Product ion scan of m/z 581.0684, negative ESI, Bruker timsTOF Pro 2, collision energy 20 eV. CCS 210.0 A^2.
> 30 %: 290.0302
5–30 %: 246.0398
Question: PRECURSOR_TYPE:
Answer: [2M-H]-
Question: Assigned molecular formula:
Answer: C11H11F2NO4S
Question: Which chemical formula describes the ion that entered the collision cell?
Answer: C22H21F4N2O8S2-
